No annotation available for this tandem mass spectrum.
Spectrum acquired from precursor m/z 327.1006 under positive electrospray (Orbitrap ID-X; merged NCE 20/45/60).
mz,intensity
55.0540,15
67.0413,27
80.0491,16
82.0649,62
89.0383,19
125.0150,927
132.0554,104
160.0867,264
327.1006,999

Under [M+H]+, neutral M equals 327.1006 - 1.0073 = 326.0933 Da.
Formula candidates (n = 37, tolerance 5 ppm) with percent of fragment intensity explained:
C16H15N4O2P +0.2 ppm, 100%
C17H15ClN4O -0.4 ppm, 100%
C12H12F2N6O3 -1.8 ppm, 100%
Coverage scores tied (C17H15ClN4O, C16H15N4O2P); formula set to C17H15ClN4O (-0.4 ppm, RDBE 12).
Explained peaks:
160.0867 C9H10N3+, loss of C8H6ClNO
132.0554 C7H6N3+, loss of C10H10ClNO
125.0150 C7H6Cl+, loss of C10H10N4O; chlorobenzyl
These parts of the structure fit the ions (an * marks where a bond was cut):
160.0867 *c1ccc2nc(C3CC3)cn2n1
125.0150 *Cc1ccc(Cl)cc1
The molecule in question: N-[(4-chlorophenyl)methyl]-2-cyclopropylimidazo[1,2-b]pyridazine-6-carboxamide (C17H15ClN4O), SMILES O=C(NCc1ccc(Cl)cc1)c1ccc2nc(C3CC3)cn2n1.
